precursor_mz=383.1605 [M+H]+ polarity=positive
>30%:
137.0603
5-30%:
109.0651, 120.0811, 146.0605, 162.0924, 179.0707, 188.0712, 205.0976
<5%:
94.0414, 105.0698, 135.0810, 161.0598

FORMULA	C21H22N2O5
FRAGMENTS	188.0712 C11H10NO2+, 146.0605 C9H8NO+, 137.0603 C8H9O2+
SMILES	COc1ccc(C(CC(=O)O)NC(=O)c2ccc3c(c2)CCN3C(C)=O)cc1
NAME	3-[(1-acetyl-2,3-dihydro-1H-indol-5-yl)formamido]-3-(4-methoxyphenyl)propanoic acid
INSTRUMENT	Bruker timsTOF Pro 2
COLLISION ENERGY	40 eV
CCS	197.9
